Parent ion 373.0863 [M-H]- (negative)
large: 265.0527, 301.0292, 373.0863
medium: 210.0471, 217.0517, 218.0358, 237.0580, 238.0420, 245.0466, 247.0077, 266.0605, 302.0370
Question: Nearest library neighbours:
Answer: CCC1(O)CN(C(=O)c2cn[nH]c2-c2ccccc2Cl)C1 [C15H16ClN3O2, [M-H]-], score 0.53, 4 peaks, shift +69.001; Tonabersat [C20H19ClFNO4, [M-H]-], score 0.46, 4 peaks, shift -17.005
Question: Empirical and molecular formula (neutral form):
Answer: C18H16ClFN4O2
Question: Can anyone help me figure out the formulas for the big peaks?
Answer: 301.0292 C14H7ClFN4O-; 265.0527 C14H6FN4O-; 245.0466 C14H5N4O-; 237.0580 C13H6FN4-
Question: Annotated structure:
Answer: Nc1cc2c(Nc3ccc(F)c(Cl)c3)ncnc2cc1OC1CCOC1
Question: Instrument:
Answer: Orbitrap ID-X, MSn scans merged into one pseudo-MS2
Question: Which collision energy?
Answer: merged NCE 20/40/45/60
